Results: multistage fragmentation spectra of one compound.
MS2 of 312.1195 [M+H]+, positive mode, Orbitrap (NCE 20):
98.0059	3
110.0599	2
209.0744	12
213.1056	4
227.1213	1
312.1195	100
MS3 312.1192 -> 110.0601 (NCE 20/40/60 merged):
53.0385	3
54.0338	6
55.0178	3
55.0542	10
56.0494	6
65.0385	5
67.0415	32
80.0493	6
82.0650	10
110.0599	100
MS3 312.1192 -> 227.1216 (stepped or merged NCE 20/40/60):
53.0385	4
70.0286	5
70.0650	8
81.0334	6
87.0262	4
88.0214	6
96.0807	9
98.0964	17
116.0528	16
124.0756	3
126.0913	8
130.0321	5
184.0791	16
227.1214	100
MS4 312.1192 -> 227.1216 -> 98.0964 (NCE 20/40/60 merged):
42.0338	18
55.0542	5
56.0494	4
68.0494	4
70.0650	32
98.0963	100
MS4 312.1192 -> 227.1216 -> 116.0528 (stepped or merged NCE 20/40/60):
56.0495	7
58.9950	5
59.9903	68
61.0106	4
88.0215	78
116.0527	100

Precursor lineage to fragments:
C14H22N3OS2+ -(C8H14N2S2)-> C6H8NO+
C14H22N3OS2+ -(C3H3NS)-> C11H19N2OS+ -(C5H7NOS)-> C6H12N+
C14H22N3OS2+ -(C3H3NS)-> C11H19N2OS+ -(C6H9NO)-> C5H10NS+
State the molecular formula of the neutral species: C14H21N3OS2. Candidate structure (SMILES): O=C(C1CCCN(Cc2cncs2)C1)N1CCSCC1.
